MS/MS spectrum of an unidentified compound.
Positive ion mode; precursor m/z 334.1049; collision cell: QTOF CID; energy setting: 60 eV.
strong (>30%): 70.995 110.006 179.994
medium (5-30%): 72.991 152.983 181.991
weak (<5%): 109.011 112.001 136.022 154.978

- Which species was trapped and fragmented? [M+H]+
- Molecule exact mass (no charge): 333.0970
- Precursor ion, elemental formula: C16H20N3OS2+
- Note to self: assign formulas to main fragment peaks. 179.994 C8H6NS2+; 136.022 C7H6NS+; 110.006 C5H4NS+
- What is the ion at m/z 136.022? C7H6NS+
- Interpret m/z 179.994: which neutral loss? C8H14N2O
- From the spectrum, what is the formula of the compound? C16H19N3OS2
- What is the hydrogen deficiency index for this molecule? 9
- Which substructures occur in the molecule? amide; tertiary amine; pyrrolidine; thiophene; thiazole
- Identify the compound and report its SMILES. O=C(NC1CC1)C1CCCN1Cc1csc(-c2ccsc2)n1
